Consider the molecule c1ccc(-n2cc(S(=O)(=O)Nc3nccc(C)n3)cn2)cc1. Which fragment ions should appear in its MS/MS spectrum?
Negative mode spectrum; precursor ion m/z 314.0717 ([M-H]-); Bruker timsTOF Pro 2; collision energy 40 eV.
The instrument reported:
strong (>30%): 143.0617 [C9H7N2-]
medium (5-30%): 92.0252 [C4H2N3-] 92.0509 106.0409 [C5H4N3-] 107.0484 141.0462 [C9H5N2-] 156.0565 157.0774 223.0992
weak (<5%): 116.0507 119.0482 181.0779 208.0750
Ion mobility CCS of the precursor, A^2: 174.8
